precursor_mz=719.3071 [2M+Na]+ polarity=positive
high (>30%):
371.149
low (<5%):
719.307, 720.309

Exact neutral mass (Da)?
348.1586
Provide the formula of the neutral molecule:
C20H20N4O2
Instrument:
Bruker timsTOF Pro 2
Which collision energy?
stepped 20/40/60 eV
CCS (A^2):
261.5
